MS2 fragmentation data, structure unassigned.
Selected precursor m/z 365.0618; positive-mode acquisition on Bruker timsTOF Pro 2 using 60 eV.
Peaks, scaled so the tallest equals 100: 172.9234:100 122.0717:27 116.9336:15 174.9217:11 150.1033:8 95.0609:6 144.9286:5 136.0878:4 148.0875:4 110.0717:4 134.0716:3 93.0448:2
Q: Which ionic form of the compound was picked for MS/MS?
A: [M+H]+
Q: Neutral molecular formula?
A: C15H17BrN4O2
Q: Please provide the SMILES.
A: Cc1ccc(N2CCCN(C(=O)c3cc(Br)co3)CC2)nn1
